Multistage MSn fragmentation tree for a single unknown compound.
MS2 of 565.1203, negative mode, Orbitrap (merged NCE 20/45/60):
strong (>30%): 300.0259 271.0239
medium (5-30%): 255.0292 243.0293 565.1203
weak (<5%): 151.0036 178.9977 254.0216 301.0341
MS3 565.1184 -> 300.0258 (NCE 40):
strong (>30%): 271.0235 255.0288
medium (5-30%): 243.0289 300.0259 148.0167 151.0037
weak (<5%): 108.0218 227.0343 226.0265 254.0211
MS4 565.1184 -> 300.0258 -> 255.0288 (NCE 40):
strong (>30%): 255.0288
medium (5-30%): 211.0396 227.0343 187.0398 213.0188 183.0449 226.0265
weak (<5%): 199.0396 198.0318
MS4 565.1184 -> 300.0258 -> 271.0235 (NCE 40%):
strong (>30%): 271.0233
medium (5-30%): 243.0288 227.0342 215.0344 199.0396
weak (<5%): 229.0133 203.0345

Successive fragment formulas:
C25H25O15- -(C10H17O8)-> C15H8O7- -(CHO2)-> C14H7O5-
C25H25O15- -(C10H17O8)-> C15H8O7- -(CHO)-> C14H7O6-
1. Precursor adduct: [M-H]-
2. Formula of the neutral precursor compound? C25H26O15
3. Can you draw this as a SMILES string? O=c1c(OC2OC(CO)C(O)C2OC2OCC(O)C(O)C2O)c(-c2ccc(O)c(O)c2)oc2cc(O)cc(O)c12
4. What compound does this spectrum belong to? Quercetin 3-xylosyl-(1->2)-alpha-L-arabinofuranoside
